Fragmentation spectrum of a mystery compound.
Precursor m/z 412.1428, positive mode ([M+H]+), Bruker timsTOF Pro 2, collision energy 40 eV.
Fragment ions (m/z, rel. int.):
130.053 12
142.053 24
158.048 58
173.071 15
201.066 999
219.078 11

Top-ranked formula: C22H22ClN3O3. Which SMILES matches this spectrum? COc1ccc(-n2ccc(C(=O)N3CCC(O)(Cc4cccc(Cl)c4)C3)n2)cc1. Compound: 3-[(3-chlorophenyl)methyl]-1-[1-(4-methoxyphenyl)-1H-pyrazole-3-carbonyl]pyrrolidin-3-ol.
